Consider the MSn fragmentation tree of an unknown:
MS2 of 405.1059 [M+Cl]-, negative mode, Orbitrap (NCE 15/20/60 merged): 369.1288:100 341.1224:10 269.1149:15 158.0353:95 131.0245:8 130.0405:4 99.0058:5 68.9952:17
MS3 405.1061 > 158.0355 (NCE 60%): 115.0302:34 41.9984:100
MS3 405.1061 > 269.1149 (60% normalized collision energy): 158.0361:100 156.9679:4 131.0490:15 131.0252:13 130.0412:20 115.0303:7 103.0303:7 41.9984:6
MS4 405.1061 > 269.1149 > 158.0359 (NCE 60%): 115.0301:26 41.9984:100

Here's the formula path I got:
C15H17ClF3N6O2- -(C2H4ClF3O)-> C13H13N6O-
Formula	C15H17F3N6O2
Name	N-[4-(1H-1,2,3,4-tetrazol-1-yl)phenyl]-3-(2,2,2-trifluoroethoxy)piperidine-1-carboxamide
Smiles	O=C(Nc1ccc(-n2cnnn2)cc1)N1CCCC(OCC(F)(F)F)C1
